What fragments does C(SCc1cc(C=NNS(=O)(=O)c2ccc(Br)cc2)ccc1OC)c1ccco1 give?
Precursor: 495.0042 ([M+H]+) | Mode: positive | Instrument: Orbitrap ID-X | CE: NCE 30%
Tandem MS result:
m/z  Height  assignment
81.033  100  C5H5O+
161.071  18  C9H9N2O+
162.079  13  C9H10N2O+
147.055  6  C8H7N2O+
53.038  3  C4H5+
